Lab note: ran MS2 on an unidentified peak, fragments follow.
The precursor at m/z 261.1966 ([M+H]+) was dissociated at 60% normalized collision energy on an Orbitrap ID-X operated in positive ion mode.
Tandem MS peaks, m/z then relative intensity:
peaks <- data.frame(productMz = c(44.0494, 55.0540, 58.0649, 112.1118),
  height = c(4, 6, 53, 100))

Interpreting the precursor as [M+H]+ gives M = 261.1966 - 1.0073, i.e. 260.1893 Da.
The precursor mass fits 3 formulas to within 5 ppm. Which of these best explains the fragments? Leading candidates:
C16H24N2O +1.8 ppm, 100%
C13H25FN2O2 -2.6 ppm, 100%
C14H29O2P -4.6 ppm, 4%
Parsimony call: C16H24N2O (+1.8 ppm, RDBE 6) beats C13H25FN2O2, which covers the fragments equally but needs more heteroatom kinds.
What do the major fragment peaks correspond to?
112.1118 C7H14N+, loss of C9H11NO
58.0649 C3H8N+, loss of C13H17NO
55.0540 C4H7+, loss of C12H18N2O
44.0494 C2H6N+, loss of C14H19NO
Assign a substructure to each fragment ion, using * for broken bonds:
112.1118 *CN1CCCCCC1
Spectrum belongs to Pincainide (C16H24N2O); structure given as C(C(=O)Nc1c(C)cccc1C)N1CCCCCC1.
